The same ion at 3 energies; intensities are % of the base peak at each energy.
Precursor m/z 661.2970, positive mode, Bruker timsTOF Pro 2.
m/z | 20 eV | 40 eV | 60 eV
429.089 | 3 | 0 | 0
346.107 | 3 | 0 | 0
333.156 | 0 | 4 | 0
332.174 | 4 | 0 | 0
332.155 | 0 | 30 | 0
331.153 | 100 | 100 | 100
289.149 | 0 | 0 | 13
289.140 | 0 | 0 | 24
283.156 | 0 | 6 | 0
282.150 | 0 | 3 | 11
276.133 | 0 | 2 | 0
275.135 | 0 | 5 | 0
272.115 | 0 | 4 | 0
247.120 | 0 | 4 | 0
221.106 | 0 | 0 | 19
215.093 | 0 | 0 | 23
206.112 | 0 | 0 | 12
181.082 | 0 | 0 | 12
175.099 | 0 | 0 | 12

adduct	[2M+H]+
fragments	289.140 C13H17N6O2+, 215.093 C11H11N4O+, 175.099 C9H11N4+
formula	C15H18N6O3
smiles	Cc1nc(C2CCCN(c3c(C#N)c(=O)n(C)c(=O)n3C)C2)no1
